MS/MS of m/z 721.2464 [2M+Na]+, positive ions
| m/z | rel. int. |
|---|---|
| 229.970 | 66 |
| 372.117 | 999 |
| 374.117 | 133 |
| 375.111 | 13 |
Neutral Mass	349.1283
Formula	C17H23N3OS2
Fragments	372.117 C17H23N3NaOS2+, 229.970 C9H5NNaOS2+
Name	1-{4-[(dimethylamino)methyl]piperidin-1-yl}-2-[2-(thiophen-2-yl)-1,3-thiazol-4-yl]ethan-1-one
Smiles	CN(C)CC1CCN(C(=O)Cc2csc(-c3cccs3)n2)CC1
Instrument	Bruker timsTOF Pro 2
Collision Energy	60 eV
Ccs	266.4
